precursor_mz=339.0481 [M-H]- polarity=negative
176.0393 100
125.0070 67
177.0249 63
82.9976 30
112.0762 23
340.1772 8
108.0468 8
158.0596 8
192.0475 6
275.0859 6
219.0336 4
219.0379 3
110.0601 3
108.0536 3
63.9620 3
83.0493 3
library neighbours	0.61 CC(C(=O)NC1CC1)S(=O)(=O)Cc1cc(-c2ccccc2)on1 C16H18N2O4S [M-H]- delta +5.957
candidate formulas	C14H16N2O4S2 (+0.7 ppm), C11H12ClF3N4O3 (+1.1 ppm), C12H7F3N6O3 (+6.5 ppm); 119 CHNOPSFCl formulas within 10 ppm
formula	C14H16N2O4S2
fragments	176.0393 C6H10NO3S-; 112.0762 C6H10NO-; 110.0601 C6H8NO-; 82.9976 C4H3S-; 63.9620 O2S-
smiles	CC(C(=O)NC1CC1)S(=O)(=O)Cc1cc(-c2cccs2)on1
instrument	Bruker timsTOF Pro 2
collision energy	20/40/60 eV combined
ccs	174.1
